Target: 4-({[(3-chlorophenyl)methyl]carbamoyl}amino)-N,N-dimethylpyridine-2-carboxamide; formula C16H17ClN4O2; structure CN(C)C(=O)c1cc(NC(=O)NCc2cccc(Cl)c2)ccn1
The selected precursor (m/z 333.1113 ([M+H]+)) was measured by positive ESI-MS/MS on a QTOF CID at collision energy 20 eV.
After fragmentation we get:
93.0454: 3% <C5H5N2+>
121.0402: 6% <C6H5N2O+>
166.0981: 69% <C8H12N3O+>
192.0776: 68% <C9H10N3O2+>
260.0596: 2% <C13H11ClN3O+>
333.1125: 100% <C16H18ClN4O2+>
